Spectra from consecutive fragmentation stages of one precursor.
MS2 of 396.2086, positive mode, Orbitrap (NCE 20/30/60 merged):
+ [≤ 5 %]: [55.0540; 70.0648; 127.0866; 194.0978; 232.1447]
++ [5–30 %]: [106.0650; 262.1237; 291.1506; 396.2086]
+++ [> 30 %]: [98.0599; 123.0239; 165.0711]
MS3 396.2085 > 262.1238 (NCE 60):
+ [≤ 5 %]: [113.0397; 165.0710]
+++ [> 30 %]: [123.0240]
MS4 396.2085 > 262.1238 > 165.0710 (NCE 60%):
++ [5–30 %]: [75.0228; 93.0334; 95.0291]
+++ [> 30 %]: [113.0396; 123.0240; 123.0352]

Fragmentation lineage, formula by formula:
C23H27FN3O2+ -(C8H10N2)-> C15H17FNO2+ -(C5H7NO)-> C10H10FO+
Which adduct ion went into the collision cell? [M+H]+. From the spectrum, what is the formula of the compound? C23H26FN3O2. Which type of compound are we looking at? Organooxygen compounds / Carbonyl compounds. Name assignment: spiperone. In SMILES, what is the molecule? O=C1NCN(c2ccccc2)C12CCN(CCCC(=O)c1ccc(F)cc1)CC2.
